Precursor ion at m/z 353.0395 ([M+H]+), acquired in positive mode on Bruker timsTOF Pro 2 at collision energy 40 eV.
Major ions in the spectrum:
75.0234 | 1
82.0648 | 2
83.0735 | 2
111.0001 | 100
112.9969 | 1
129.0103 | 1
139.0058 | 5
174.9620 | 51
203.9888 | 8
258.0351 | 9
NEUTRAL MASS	352.0318
PRECURSOR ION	C12H18ClN2O4S2+
FRAGMENTS	258.0351 C11H13ClNO2S+; 203.9888 C7H7ClNO2S+; 174.9620 C6H4ClO2S+; 111.0001 C6H4Cl+
FORMULA	C12H17ClN2O4S2
RDBE	5
GROUPS	sulfonamide; benzene ring; piperidine; aryl chloride
SMILES	CS(=O)(=O)NC1CCCN(S(=O)(=O)c2cccc(Cl)c2)C1
